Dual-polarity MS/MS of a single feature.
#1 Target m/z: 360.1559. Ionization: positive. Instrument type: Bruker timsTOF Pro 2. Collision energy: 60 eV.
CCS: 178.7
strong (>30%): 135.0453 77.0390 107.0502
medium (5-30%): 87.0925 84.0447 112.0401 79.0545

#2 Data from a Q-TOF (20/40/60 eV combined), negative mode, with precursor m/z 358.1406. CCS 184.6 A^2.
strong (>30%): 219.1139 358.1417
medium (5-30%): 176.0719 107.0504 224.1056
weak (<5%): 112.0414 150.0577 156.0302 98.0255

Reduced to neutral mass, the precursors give 359.1486 from 360.1559 as [M+H]+, 359.1479 from 358.1406 as [M-H]-.
{"formula": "C18H21N3O5", "fragments": "from the [M+H]+ precursor, 135.0453 C8H7O2+, 107.0502 C7H7O+, 87.0925 C4H11N2+, 84.0447 C4H6NO+, 77.0390 C6H5+", "smiles": "C1CN(C(=O)CN2C(=O)CCC2=O)CCN1C(=O)c1ccc(C)cc1O"}
